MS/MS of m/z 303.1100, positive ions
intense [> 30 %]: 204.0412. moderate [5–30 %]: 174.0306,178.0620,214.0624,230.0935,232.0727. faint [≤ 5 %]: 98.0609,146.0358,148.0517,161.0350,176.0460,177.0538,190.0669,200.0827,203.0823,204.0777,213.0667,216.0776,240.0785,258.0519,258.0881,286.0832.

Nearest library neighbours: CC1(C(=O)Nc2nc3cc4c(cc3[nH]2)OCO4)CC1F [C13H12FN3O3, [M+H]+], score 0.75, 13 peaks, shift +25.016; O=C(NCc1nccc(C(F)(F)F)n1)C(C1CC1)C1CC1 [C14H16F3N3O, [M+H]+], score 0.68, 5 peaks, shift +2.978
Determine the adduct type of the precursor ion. [M+H]+
What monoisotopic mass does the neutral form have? 302.1015
Formula: C14H14N4O4
Composition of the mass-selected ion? C14H15N4O4+
What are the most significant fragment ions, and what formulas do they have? 230.0935 C12H12N3O2+; 204.0412 C9H6N3O3+; 174.0306 C8H4N3O2+
Which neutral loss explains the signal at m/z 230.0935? C2H3NO2
Identify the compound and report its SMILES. c1c2c(cc3[nH]c(NC(=O)C4CCC4C(N)=O)nc13)OCO2
Substance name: N1-{4,6-dioxa-10,12-diazatricyclo[7.3.0.0,3,7]dodeca-1,3(7),8,10-tetraen-11-yl}cyclobutane-1,2-dicarboxamide
Instrument: Bruker timsTOF Pro 2
Collision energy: 40 eV
